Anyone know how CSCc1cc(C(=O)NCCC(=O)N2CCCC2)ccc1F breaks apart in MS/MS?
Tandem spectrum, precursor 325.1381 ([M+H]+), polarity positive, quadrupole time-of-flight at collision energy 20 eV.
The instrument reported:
+++, above 30% of base peak: [72.0814, 126.0918, 183.0281, 254.0651, 325.1384]
++, 5-30%: [212.0551]
+, below 5%: [307.1282]
